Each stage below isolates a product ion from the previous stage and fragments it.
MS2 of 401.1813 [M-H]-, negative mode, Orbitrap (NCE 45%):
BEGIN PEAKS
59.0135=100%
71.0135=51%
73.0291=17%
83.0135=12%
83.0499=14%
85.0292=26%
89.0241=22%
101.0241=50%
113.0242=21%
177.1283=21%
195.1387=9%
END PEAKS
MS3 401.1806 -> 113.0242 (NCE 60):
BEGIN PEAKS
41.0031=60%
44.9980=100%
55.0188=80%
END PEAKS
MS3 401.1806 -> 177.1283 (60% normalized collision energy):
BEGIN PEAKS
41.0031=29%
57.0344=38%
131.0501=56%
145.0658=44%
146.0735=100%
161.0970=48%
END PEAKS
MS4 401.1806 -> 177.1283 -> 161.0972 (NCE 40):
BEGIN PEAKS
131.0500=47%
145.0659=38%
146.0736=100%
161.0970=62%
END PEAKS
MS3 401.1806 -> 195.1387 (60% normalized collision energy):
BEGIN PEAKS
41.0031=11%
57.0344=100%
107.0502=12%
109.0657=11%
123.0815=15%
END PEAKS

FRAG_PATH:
C19H29O9- -(C14H24O6)-> C5H5O3-
C19H29O9- -(C7H12O8)-> C12H17O- -(CH4)-> C11H13O-
C19H29O9- -(C7H10O7)-> C12H19O2-
Question: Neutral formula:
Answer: C19H30O9
Question: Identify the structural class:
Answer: Lipids and lipid-like molecules > Fatty Acyls > Fatty acyl glycosides
Question: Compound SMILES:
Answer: CC(CCC1C(C(=O)O)=CC(=O)CC1(C)C)OC1OC(CO)C(O)C(O)C1O
Question: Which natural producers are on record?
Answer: Ornithogalum umbellatum
